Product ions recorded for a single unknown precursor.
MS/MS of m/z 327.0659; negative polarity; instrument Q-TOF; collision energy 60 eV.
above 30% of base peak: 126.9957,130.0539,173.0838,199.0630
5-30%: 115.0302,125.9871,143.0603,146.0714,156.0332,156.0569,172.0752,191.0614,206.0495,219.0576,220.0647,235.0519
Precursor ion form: [M-H]-
What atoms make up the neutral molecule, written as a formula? C16H13ClN4O2
What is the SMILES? Cc1nc(-c2cccc(NC(=O)c3ccc(O)c(Cl)c3)c2)n[nH]1
